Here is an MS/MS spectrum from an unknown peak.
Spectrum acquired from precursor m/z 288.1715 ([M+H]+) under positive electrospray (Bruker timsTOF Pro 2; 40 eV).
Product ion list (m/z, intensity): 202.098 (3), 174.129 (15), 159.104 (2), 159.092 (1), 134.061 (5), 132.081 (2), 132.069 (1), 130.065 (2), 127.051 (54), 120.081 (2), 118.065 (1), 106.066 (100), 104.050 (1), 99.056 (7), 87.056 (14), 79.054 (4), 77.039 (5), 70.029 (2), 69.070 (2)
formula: C16H21N3O2
smiles: N1(C(=O)CN(CC2CCC2)c2ccccc2)CCNC1=O
name: 1-{2-[(cyclobutylmethyl)(phenyl)amino]acetyl}imidazolidin-2-one
